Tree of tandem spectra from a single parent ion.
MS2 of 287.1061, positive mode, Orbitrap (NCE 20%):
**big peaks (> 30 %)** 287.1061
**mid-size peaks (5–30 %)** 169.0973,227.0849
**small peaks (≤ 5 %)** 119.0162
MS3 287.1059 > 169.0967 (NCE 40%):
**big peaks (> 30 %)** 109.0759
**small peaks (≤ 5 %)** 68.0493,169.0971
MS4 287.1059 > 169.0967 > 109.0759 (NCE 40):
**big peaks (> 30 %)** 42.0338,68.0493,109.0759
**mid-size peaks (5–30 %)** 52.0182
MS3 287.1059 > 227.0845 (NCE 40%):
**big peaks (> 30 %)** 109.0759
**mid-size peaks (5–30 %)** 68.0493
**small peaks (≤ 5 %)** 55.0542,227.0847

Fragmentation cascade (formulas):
C12H19N2O4S+ -(C4H6O2S)-> C8H13N2O2+ -(C2H4O2)-> C6H9N2+
C12H19N2O4S+ -(C2H4O2)-> C10H15N2O2S+
Note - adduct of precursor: [M+H]+. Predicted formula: C12H18N2O4S. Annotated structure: C(Cc1c(C)nn(C2CCS(=O)(=O)C2)c1C)C(=O)O.
